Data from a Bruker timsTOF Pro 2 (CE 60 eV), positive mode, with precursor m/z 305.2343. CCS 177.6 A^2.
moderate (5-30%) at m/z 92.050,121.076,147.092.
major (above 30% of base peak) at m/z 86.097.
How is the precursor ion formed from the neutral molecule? [M+H]+
Based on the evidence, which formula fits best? C17H28N4O
Enter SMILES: CCN(CC)CC(=O)NC1CCN(c2ccc(C)cn2)CC1
